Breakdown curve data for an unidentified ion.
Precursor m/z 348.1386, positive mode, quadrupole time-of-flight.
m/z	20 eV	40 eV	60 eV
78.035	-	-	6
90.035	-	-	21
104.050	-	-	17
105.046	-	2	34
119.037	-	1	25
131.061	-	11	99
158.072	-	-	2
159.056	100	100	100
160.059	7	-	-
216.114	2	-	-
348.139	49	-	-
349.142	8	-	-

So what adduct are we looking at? [M+H]+. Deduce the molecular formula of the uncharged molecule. C17H21N3O3S. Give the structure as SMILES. Cc1nc(C(=O)N2CCCS(=O)(=O)CC2C2CC2)c2ccccn12.
